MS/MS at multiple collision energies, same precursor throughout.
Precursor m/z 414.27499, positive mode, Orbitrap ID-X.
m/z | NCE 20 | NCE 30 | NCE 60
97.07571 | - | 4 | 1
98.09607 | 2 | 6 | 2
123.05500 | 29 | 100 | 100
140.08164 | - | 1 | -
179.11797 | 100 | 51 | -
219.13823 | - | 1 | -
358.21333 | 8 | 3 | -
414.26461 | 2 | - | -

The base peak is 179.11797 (C10H15N2O+) when the collision energy is low and 123.05500 (C6H7N2O+) when it is high.
Question: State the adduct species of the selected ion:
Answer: [M+H]+
Question: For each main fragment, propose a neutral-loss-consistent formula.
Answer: 179.11797 C10H15N2O+, 123.05500 C6H7N2O+
Question: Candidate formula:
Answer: C24H35N3O3
Question: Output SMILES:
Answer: CCOc1ccc(C2(CNC(=O)c3c(C)nn(C(C)(C)C)c3C)CCOCC2)cc1
